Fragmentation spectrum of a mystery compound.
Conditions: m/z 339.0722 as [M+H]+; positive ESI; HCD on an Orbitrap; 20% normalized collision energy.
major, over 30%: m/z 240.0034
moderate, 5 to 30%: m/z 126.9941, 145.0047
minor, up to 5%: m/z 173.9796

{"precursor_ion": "C13H15ClF3N2O3+", "formula": "C13H14ClF3N2O3", "rdbe": "6", "groups": "urea, benzene ring, trifluoromethyl, aryl chloride", "smiles": "CCC(C)NC(=O)NC1(C(F)(F)F)Oc2ccc(Cl)cc2O1"}
